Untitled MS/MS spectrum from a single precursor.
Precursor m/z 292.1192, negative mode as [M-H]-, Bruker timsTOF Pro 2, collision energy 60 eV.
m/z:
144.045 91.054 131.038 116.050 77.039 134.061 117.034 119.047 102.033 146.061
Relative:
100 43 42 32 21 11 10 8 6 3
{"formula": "C15H19NO5", "smiles": "O1CCC(OCc2ccccc2C(=O)NCC(=O)O)CC1"}
